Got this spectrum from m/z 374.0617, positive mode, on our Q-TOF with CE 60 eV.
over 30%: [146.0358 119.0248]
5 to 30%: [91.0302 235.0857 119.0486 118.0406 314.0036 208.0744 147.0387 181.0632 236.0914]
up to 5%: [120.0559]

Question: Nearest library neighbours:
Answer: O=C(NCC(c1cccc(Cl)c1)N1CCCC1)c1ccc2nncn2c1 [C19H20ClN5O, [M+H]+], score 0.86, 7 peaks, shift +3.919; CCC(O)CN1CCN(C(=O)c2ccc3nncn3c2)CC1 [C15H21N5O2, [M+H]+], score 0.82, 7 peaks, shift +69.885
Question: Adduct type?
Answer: [M+H]+
Question: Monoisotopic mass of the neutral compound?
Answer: 373.0538
Question: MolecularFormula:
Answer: C16H16BrN5O
Question: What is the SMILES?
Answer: CC(C)Nc1ccc(Br)cc1NC(=O)c1ccc2nncn2c1
